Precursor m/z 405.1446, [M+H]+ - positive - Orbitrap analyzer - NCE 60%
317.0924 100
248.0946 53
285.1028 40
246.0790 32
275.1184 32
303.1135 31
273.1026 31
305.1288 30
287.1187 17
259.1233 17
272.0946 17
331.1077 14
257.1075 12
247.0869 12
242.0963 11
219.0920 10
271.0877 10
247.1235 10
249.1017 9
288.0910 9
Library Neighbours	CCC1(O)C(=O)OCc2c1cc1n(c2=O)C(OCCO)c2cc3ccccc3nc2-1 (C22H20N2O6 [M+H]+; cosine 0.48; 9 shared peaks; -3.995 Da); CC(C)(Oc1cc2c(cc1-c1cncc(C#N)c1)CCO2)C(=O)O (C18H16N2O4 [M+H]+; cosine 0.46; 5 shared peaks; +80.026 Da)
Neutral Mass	404.1372
Formula	C23H20N2O5
Class	Alkaloids and derivatives > Camptothecins
Name	Camptothecin-20-O-propionate
Smiles	c1cccc2nc3c(cc12)Cn1c-3cc2c(c1=O)COC(=O)C2(CC)OC(=O)CC
